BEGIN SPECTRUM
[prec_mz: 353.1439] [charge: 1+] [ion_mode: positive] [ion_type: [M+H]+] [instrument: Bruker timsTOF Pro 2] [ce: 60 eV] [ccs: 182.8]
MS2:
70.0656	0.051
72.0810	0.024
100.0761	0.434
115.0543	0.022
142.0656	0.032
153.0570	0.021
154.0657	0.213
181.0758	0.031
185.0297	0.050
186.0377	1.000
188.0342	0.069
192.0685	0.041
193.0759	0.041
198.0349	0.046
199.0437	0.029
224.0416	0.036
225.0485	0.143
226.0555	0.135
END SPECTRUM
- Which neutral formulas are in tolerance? C19H20N4OS (+2.4 ppm), C12H24ClF3N2O4 (-3.0 ppm), C9H24ClF2N6O2P (+3.2 ppm), C21H18F2N2O (-6.0 ppm); 77 CHNOPSFCl formulas within 10 ppm
- What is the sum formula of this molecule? C19H20N4OS
- Structure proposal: N#CCCn1cc(-c2csc(CN3CCOCC3)n2)c2ccccc21
- Can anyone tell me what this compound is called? 3-(3-{2-[(morpholin-4-yl)methyl]-1,3-thiazol-4-yl}-1H-indol-1-yl)propanenitrile
